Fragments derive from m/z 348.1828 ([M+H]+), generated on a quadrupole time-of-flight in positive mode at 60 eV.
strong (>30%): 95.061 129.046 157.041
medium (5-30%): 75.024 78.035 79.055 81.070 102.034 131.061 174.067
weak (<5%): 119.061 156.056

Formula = C20H21N5O
Smiles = O=C(NC1CCC(Nc2ccccn2)CC1)c1cnc2cnccc2c1
